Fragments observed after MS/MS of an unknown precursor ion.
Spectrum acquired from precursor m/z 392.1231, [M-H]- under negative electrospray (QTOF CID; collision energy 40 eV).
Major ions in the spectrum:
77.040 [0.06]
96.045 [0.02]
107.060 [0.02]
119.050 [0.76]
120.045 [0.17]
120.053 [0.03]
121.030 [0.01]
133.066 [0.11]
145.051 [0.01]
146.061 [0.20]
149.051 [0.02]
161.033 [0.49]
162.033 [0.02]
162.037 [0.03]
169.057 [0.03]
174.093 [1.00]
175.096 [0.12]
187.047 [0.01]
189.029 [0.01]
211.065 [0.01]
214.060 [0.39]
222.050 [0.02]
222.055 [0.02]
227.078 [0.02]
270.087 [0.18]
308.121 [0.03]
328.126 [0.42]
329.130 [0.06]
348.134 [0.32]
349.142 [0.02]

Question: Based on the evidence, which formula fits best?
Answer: C19H18F3N3O3
Question: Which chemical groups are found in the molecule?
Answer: carboxylic acid; amide; aniline nitrogen; benzene ring; pyridine; piperidine; trifluoromethyl
Question: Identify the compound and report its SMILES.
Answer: FC(F)(F)c1ccc(N2CCC(NC(=O)c3ccc(C(=O)O)cc3)CC2)nc1
